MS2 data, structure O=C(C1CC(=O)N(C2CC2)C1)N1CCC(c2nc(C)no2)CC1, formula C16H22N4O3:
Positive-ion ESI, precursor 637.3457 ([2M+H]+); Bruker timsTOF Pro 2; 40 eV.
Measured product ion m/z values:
    Peak m/z    Rel. Int.   Annotation
--------------------------------------
     70.0652         10.4       C4H8N+
    168.1139          4.9    C8H14N3O+
    250.1189         44.1  C12H16N3O3+
    262.1185         10.3  C13H16N3O3+
    290.1504         47.3  C15H20N3O3+
    319.1768        100.0  C16H23N4O3+
Collision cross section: 247.9
